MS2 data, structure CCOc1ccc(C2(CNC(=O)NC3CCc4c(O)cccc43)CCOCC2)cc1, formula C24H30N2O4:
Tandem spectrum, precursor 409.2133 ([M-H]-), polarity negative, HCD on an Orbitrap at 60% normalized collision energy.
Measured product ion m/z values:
61.9879 431
131.0497 999
148.0762 500
